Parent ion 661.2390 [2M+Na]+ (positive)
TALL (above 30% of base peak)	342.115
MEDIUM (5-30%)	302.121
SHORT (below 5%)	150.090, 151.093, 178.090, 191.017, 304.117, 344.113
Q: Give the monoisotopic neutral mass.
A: 319.1242
Q: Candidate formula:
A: C17H21NO3S
Q: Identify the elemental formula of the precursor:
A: C34H42N2NaO6S2+
Q: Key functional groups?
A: alcohol; sulfonamide; benzene ring; pyrrolidine
Q: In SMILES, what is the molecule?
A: CC(C)(O)C1CCCN1S(=O)(=O)c1cccc2ccccc12
Q: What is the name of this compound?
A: 2-[1-(naphthalene-1-sulfonyl)pyrrolidin-2-yl]propan-2-ol
Q: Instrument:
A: Bruker timsTOF Pro 2
Q: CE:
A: 60 eV
Q: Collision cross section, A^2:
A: 247.3
